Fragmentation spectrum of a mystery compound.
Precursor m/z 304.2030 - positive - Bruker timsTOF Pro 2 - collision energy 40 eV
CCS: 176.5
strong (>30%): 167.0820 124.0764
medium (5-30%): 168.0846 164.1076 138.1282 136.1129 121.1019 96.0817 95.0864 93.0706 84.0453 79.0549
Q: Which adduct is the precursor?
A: [M+H]+
Q: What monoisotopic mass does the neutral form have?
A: 303.1947
Q: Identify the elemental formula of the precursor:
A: C17H26N3O2+
Q: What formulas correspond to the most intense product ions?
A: 167.0820 C8H11N2O2+; 164.1076 C10H14NO+; 138.1282 C9H16N+; 136.1129 C9H14N+; 124.0764 C7H10NO+; 96.0817 C6H10N+; 93.0706 C7H9+; 79.0549 C6H7+
Q: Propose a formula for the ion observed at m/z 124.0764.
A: C7H10NO+
Q: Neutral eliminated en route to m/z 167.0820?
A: C9H15N
Q: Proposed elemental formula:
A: C17H25N3O2
Q: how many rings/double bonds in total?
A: 7
Q: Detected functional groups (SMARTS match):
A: urea, piperidine, pyrrolidine
Q: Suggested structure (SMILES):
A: Cc1nc(CCNC(=O)N2C3CCC2CC2(CC2)C3)c(C)o1
